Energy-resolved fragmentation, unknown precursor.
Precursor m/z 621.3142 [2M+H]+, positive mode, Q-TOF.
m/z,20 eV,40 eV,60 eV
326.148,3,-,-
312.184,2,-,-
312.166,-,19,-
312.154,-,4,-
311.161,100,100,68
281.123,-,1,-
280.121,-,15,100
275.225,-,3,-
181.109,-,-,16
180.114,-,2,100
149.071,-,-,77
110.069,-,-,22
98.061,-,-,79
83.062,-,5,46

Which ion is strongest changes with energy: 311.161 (C16H19N6O+) at the low end, 180.114 (C9H14N3O+) at the high end.
Formula	C16H18N6O
Smiles	CN1C(=O)CC(CNc2ccc(C#N)nc2)C1c1nccn1C
